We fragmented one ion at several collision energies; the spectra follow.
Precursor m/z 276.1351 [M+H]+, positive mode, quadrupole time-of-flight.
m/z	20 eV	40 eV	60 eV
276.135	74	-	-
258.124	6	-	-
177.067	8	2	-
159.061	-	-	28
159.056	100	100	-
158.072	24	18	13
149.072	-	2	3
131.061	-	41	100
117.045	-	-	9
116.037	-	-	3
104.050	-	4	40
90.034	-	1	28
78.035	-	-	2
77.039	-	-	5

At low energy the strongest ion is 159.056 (C9H7N2O+), but at high energy 131.061 (C8H7N2+) outgrows it.
Annotate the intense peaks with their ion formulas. 159.056 C9H7N2O+; 158.072 C9H8N3+; 131.061 C8H7N2+; 90.034 C6H4N+. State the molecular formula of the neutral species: C14H17N3O3. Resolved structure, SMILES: Cc1nc2c(C(=O)NC3CC(O)C(O)C3)cccc2[nH]1.
